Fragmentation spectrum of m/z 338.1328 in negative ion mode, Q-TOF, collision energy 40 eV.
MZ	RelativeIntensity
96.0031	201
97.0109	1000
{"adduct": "[M-H]-", "formula": "C19H21N3OS", "smiles": "O=C(NC1C2CCC1Cc1ccccc1C2)c1snnc1C1CC1", "name": "4-cyclopropyl-N-{tricyclo[8.2.1.0,3,8]trideca-3,5,7-trien-13-yl}-1,2,3-thiadiazole-5-carboxamide"}
